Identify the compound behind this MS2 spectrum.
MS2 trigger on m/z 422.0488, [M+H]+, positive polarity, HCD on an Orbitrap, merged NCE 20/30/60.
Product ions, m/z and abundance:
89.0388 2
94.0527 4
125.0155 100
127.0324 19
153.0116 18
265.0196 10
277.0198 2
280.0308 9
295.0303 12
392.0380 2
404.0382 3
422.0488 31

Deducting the [M+H]+ adduct from the precursor gives 422.0488 - 1.0073 = 421.0415 Da.
135 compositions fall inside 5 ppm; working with C19H17Cl2N3O2S (-0.8 ppm; RDBE 12).
Peak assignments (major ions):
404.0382 C19H16Cl2N3OS+, loss of water (H2O)
295.0303 C13H12ClN2O2S+, loss of C6H6ClN
280.0308 C12H11ClN3OS+, loss of C7H7ClO
265.0196 C12H10ClN2OS+, loss of C7H8ClNO
153.0116 C6H5N2OS+, loss of C13H13Cl2NO
127.0324 C5H7N2S+, loss of C14H11Cl2NO2
125.0155 C7H6Cl+, loss of C12H12ClN3O2S; chlorobenzyl
94.0527 C5H6N2+, loss of C14H12Cl2NO2S
Structure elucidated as O=C(CSc1ncc(CO)n1Cc1ccc(Cl)cc1)Nc1cccc(Cl)c1; its formula is C19H17Cl2N3O2S.
